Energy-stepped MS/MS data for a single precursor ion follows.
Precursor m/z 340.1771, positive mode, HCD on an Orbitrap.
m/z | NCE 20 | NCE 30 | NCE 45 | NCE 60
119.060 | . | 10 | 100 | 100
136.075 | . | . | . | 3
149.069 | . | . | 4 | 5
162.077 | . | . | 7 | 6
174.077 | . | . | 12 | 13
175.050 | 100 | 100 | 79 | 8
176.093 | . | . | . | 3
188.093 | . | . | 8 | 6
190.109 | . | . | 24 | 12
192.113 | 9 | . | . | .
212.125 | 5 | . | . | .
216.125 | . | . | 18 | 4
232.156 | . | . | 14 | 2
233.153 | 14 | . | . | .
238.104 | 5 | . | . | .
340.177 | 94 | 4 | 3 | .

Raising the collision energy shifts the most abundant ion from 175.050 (C9H7N2O2+) to 119.060 (C7H7N2+).
Adduct: [M+H]+
Formula: C18H21N5O2
Smiles: C(=O)(c1ccc(-c2cnn(C)c2)o1)N1CCC(c2ccnn2C)CC1
